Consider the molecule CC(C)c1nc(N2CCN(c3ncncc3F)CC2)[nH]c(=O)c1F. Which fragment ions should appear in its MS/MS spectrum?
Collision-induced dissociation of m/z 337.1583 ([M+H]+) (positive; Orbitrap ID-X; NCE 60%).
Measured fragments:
strong (above 30% of base peak): [140.0617 198.1036]
medium (5-30%): [44.0494 113.0508 114.0461 182.0724 183.0802 209.0961 224.1195]
weak (below 5%): [97.0194 120.0555 155.0614 166.0775 181.0773 208.0883 225.1147]
